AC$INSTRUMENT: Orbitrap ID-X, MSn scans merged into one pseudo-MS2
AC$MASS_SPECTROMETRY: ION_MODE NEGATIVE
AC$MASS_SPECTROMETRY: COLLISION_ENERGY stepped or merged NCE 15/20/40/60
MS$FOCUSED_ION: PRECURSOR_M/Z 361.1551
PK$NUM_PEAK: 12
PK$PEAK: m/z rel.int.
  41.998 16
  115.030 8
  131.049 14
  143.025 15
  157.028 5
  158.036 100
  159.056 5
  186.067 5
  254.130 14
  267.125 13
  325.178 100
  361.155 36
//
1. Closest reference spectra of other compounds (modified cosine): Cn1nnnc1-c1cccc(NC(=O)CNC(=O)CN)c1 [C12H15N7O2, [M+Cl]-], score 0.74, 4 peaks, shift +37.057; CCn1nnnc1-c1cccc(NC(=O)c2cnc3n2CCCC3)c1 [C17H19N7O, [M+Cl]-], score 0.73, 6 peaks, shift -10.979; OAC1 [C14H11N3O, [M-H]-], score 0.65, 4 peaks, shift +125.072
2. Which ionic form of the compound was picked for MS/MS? [M+Cl]-
3. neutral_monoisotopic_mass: 326.1855
4. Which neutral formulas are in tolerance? C17H22N6O (+0.6 ppm), C17H30N2S2 (+2.0 ppm), C16H26F4O2 (-3.7 ppm), C15H27N4O2P (-4.5 ppm); 17 CHNOPSFCl formulas within 5 ppm
5. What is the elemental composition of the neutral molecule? C17H22N6O
6. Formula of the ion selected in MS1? C17H22ClN6O-
7. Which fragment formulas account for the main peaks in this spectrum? 325.178 C17H21N6O-, 159.056 C9H7N2O-, 115.030 C7H3N2-, 41.998 CNO-
8. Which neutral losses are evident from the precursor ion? ClH (hydrogen chloride) to 325.178
9. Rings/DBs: 10
10. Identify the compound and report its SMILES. CCn1nnnc1-c1cccc(NC(=O)N2CCC(C3CC3)C2)c1
